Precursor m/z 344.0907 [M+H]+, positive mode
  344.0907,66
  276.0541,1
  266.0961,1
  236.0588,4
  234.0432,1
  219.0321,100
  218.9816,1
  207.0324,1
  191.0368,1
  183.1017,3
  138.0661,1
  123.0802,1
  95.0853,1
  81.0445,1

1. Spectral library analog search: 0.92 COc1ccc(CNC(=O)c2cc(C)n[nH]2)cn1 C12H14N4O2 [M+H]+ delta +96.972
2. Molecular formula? C16H14ClN5O2
3. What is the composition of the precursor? C16H15ClN5O2+
4. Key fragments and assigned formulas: 236.0588 C11H11ClN3O+; 219.0321 C11H8ClN2O+
5. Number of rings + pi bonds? 12
6. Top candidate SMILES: O=C(Cn1cccn1)N1CCc2nc3ccc(Cl)cn3c(=O)c2C1
7. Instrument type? Orbitrap ID-X
8. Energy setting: NCE 20
